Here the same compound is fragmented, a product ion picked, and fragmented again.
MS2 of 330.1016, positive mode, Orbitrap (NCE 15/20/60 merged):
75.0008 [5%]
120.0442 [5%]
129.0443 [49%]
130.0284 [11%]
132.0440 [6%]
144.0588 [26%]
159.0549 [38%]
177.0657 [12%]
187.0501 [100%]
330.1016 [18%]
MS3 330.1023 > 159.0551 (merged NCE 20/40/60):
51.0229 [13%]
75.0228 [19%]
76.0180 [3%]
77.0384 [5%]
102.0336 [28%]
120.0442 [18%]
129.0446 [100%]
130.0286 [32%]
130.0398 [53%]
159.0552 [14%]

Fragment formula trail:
C15H16N5O2S+ -(C6H9N3OS)-> C9H7N2O+
1. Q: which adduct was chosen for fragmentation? [M+H]+
2. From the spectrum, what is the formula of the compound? C15H15N5O2S
3. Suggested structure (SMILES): CCCc1nnc(NC(=O)Cn2cnc3ccccc3c2=O)s1
